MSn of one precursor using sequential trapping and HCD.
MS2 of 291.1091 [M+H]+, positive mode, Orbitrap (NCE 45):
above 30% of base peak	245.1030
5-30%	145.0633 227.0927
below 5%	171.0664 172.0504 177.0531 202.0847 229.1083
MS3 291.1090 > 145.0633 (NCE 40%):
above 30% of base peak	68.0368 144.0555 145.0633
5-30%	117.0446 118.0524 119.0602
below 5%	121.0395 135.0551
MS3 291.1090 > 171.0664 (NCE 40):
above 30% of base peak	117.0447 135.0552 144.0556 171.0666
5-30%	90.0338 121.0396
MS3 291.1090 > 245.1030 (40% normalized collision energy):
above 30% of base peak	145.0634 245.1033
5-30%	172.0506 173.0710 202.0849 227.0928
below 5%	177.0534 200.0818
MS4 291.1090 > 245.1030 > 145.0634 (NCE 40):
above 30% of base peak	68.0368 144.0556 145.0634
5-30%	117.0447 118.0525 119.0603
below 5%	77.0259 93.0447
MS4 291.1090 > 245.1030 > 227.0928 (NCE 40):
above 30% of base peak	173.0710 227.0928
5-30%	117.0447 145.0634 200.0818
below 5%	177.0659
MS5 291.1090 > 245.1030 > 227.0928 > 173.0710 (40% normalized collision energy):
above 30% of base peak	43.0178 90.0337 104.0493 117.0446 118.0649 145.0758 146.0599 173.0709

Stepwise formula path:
C13H15N4O4+ -(C5H8NO4)-> C8H7N3+
C13H15N4O4+ -(C4H8O4)-> C9H7N4+
C13H15N4O4+ -(CH2O2)-> C12H13N4O2+ -(C4H6NO2)-> C8H7N3+
C13H15N4O4+ -(CH2O2)-> C12H13N4O2+ -(H2O)-> C12H11N4O+ -(C2H2N2)-> C10H9N2O+
Formula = C13H14N4O4
Smiles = CC(O)(CNC(=O)c1ccc(-n2ccnc2)nc1)C(=O)O
